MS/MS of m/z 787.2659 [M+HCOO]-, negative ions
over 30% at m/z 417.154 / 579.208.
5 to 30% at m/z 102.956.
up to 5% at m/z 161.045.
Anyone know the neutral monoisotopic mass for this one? 742.2684
Formula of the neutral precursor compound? C34H46O18
Peak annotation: 579.208 C28H35O13-, 417.154 C22H25O8-, 161.045 C6H9O5-
What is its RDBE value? 12
To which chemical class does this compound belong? Lignan glycosides
Which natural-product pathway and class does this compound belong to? Shikimates and Phenylpropanoids; Lignans
Name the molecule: Liriodendrin
Deduced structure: COc1cc(C2OCC3C(c4cc(OC)c(OC5OC(CO)C(O)C(O)C5O)c(OC)c4)OCC23)cc(OC)c1OC1OC(CO)C(O)C(O)C1O
Which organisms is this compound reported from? Eleutherococcus senticosus, Viscum album and others
Instrument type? Orbitrap ID-X
CE: 15% (normalized)
